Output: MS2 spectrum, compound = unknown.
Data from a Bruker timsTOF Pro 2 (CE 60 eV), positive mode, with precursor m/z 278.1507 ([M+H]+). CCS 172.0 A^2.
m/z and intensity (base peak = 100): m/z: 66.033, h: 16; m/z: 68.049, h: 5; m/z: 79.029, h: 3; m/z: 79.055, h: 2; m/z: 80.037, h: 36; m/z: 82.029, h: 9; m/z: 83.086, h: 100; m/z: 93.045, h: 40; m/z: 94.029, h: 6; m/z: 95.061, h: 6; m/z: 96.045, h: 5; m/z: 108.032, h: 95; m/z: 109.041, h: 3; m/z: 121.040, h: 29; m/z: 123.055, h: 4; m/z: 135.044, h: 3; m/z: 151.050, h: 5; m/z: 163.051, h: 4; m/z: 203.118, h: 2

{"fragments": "108.032 C5H4N2O+, 93.045 C5H5N2+, 83.086 C6H11+", "formula": "C14H19N3O3", "rdbe": "7", "groups": "amide, methoxy, pyridine", "smiles": "COc1ncc(NC(=O)C2CCCCC2)cc1C(N)=O"}
